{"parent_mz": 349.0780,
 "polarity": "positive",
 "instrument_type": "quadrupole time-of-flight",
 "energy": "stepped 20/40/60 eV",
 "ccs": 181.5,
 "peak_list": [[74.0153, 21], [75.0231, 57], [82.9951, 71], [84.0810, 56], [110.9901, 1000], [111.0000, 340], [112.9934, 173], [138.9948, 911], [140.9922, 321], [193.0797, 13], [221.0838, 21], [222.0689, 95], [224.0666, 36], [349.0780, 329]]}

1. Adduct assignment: [M+H]+
2. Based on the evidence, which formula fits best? C17H17ClN2O2S
3. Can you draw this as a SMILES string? Clc1ccccc1C(=O)N1CCC(NC(=O)c2ccsc2)CC1
4. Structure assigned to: N-[1-(2-chlorobenzoyl)piperidin-4-yl]thiophene-3-carboxamide
